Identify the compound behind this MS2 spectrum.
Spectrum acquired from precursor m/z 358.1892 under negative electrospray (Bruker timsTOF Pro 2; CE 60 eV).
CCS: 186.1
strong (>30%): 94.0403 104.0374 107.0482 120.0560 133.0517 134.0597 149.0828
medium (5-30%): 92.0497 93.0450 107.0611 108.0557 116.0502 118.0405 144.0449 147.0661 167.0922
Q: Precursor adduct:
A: [M-H]-
Q: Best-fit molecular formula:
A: C18H25N5O3
Q: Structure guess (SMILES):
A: COCc1ccccc1CNC(=O)CN1CC(OC)C(c2c[nH]nn2)C1
